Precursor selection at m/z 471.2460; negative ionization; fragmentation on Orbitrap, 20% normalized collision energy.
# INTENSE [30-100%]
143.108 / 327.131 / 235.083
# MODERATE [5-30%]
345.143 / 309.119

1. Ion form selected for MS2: [M-H]-
2. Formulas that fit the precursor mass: C21H36N4O8 (-0.1 ppm), C17H41ClN8OS2 (-0.1 ppm), C27H34F2N2O3 (-1.0 ppm), C24H41ClF4S (-4.4 ppm); 76 CHNOPSFCl formulas within 5 ppm
3. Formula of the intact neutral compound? C21H36N4O8
4. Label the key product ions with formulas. 345.143 C13H21N4O7-, 327.131 C13H19N4O6-, 235.083 C10H11N4O3-, 143.108 C8H15O2-
5. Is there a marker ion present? 143.108 = fatty acyl carboxylate 8:0
6. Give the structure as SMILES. CCCCCCCC(=O)OCC(O)C(OC)C1OC(C(=O)O)=CC(N=C(N)N)C1NC(C)=O
7. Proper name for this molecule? Laninamivir octanoate
